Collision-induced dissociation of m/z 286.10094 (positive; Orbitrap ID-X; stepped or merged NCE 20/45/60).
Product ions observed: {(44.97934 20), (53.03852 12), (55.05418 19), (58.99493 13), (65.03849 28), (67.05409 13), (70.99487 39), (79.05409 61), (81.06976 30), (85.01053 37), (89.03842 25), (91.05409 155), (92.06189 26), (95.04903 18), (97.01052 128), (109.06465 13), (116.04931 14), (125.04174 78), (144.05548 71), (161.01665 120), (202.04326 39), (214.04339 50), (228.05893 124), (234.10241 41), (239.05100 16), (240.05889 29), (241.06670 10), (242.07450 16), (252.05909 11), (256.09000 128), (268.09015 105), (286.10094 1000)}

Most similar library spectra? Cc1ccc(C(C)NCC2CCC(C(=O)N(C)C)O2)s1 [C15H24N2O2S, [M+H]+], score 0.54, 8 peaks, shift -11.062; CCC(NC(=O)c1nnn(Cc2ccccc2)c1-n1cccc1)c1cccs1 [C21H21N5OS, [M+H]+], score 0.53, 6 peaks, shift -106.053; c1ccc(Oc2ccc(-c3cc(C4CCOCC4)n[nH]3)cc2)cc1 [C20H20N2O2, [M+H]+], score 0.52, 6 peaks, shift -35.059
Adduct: [M+H]+
Give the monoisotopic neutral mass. 285.0936
Molecular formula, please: C15H15N3OS
Annotated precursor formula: C15H16N3OS+
What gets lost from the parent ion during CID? H2O (water) to 268.09015, CH2O (formaldehyde) to 256.09000
Can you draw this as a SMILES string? c1ccc2c(-c3nc(C4CCOCC4)cs3)n[nH]c2c1
